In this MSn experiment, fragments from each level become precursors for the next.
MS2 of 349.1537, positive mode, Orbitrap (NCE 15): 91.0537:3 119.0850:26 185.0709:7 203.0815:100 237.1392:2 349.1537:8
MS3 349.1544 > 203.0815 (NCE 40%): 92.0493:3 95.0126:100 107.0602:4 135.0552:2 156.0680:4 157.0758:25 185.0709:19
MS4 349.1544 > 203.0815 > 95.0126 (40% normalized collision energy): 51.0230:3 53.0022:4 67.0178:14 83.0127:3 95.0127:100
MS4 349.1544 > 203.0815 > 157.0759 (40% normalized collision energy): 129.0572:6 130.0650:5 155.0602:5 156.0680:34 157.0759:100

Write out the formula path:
C21H21N2O3+ -(C10H10O)-> C11H11N2O2+ -(C6H8N2)-> C5H3O2+
C21H21N2O3+ -(C10H10O)-> C11H11N2O2+ -(CH2O2)-> C10H9N2+
{"adduct": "[M+H]+", "formula": "C21H20N2O3", "smiles": "CCC(C(=O)Nc1ccccc1NC(=O)c1ccco1)c1ccccc1", "name": "N-{2-[(2-phenylbutanoyl)amino]phenyl}-2-furamide"}
